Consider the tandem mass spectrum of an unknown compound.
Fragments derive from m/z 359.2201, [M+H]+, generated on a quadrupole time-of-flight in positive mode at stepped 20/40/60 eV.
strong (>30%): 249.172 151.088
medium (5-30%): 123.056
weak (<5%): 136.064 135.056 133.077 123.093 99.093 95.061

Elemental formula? C18H26N6O2
What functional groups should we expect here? amide, tertiary amine, piperazine, pyrazole
Predicted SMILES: Cc1n[nH]c(C(C)C)c1C(=O)N1CCN(C)C(c2nc(C3CC3)no2)C1
